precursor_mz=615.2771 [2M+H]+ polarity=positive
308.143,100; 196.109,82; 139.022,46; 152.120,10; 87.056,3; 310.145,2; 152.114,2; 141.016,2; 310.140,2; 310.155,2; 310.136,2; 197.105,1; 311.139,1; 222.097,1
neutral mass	307.1354
formula	C15H21N3O2S
fragments	308.143 C15H22N3O2S+, 196.109 C9H14N3O2+, 152.120 C8H14N3+, 139.022 C7H7OS+
rdbe	7
smiles	C1CC(N2CCNC2=O)CCN1C(=O)c1ccc(CC)s1
instrument	Bruker timsTOF Pro 2
collision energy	40 eV
ccs	241.1
